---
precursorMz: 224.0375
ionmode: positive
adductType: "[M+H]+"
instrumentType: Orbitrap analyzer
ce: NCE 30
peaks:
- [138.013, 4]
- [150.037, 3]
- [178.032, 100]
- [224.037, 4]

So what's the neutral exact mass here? 223.0303
Parent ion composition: C10H10NO3S+
What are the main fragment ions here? 178.032 C9H8NOS+, 150.037 C8H8NS+
What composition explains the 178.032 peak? C9H8NOS+
What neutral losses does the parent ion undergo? CH2O2 (formic acid (or H2O + CO)) to 178.032
Which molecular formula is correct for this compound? C10H9NO3S
Ring/double-bond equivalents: 7
Anyone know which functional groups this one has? carboxylic acid; furan; thiazole
Compound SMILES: Cc1sc(CC(=O)O)nc1-c1ccco1
